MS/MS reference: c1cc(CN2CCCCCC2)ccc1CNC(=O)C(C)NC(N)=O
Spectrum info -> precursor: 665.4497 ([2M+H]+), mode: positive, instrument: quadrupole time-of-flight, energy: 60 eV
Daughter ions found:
low abundance (≤ 5 %): 113.013
less abundant (5–30 %): 120.083 [C8H10N+] / 290.221 [C17H28N3O+]
abundant (> 30 %): 92.060 [C7H8+] / 115.053 [C9H7+] / 191.117 [C11H15N2O+] / 333.229 [C18H29N4O2+]
